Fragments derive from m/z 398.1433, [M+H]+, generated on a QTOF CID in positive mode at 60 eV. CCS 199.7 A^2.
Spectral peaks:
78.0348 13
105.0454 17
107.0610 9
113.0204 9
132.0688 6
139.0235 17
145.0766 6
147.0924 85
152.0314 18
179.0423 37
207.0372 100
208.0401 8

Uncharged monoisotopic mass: 397.1350
Formula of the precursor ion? C20H18F2N5O2+
Formula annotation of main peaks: 207.0372 C10H5F2N2O+; 179.0423 C9H5F2N2+; 145.0766 C9H9N2+; 113.0204 C6H3F2+
Determine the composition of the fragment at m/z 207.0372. C10H5F2N2O+
Product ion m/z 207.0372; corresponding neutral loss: C10H13N3O
Elemental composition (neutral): C20H17F2N5O2
double_bond_equivalents: 14
Identify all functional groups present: amide, lactam, benzene ring, pyridine, pyrazole, aryl fluoride
Output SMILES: O=C(NC1CCCN(c2cccnc2)C1=O)c1ccn(-c2c(F)cccc2F)n1
